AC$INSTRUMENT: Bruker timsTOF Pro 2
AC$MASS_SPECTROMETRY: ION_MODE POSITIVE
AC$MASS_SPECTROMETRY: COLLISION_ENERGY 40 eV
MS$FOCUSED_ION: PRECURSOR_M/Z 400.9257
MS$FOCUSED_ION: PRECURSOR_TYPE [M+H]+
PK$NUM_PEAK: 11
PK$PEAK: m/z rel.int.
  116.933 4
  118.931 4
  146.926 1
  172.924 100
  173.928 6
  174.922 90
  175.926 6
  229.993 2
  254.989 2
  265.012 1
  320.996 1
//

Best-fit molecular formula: C13H9BrN2O4S2
Parent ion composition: C13H10BrN2O4S2+
Rings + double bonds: 10
Which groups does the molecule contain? amide; sulfone; benzene ring; furan; thiazole; aryl bromide
Structure, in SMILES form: CS(=O)(=O)c1ccc2nc(NC(=O)c3ccc(Br)o3)sc2c1
